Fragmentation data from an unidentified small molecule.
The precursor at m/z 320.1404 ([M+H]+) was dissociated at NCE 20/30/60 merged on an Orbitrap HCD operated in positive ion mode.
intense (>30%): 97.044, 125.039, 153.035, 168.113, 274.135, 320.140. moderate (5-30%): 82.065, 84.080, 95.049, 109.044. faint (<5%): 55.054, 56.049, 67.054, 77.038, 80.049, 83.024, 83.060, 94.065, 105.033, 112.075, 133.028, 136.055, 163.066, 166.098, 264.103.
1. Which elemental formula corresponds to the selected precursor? C16H19FN3O3+
2. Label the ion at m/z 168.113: C8H14N3O+
3. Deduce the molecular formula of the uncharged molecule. C16H18FN3O3
4. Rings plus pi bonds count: 9
5. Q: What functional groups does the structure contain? carboxylic acid; tertiary amine; benzene ring; piperidine; aryl fluoride
6. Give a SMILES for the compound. Cc1noc(C2CCN(C(C(=O)O)c3ccccc3F)CC2)n1
